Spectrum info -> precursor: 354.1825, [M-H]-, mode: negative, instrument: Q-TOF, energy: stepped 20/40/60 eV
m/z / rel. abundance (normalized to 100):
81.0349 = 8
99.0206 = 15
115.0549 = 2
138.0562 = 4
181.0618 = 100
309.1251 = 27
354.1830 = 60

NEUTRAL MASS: 355.1896
PRECURSOR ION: C20H24N3O3-
FORMULA: C20H25N3O3
RDBE: 10
NAME: N-{[2-(dimethylamino)-2,3-dihydro-1H-inden-2-yl]methyl}-2-[(2-methylfuran-3-yl)formamido]acetamide
SMILES: Cc1occc1C(=O)NCC(=O)NCC1(N(C)C)Cc2ccccc2C1
